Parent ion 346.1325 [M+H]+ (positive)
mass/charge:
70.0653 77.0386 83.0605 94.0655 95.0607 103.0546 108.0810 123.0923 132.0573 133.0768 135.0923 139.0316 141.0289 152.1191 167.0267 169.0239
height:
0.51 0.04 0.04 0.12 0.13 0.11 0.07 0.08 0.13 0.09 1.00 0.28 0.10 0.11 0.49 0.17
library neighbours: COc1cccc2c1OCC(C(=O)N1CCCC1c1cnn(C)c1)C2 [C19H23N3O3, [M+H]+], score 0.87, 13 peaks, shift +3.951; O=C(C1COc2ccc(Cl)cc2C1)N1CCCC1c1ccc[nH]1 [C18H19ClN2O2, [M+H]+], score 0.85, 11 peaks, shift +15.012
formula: C18H20ClN3O2
precursor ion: C18H21ClN3O2+
diagnostic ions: 70.0653 = pyrrolinium (proline/pyrrolidine immonium)
rdbe: 10
smiles: Cn1cc(C2CCCN2C(=O)C2COc3ccc(Cl)cc3C2)cn1
instrument: Bruker timsTOF Pro 2
collision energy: 40 eV
ccs: 169.4
